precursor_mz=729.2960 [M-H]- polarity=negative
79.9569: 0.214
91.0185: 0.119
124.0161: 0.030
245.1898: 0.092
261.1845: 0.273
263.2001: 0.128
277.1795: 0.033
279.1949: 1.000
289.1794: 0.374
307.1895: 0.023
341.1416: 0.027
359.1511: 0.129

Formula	C35H54O12S2
Class	Benzenoids > Benzene and substituted derivatives > Benzoic acids and derivatives
Smiles	CCCCCCCCCCCc1c(O)cc(O)cc1C(=O)OC(CCC)CCCCCCCc1cc(OS(=O)(=O)O)cc(OS(=O)(=O)O)c1
Instrument	Orbitrap ID-X
Collision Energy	NCE 60
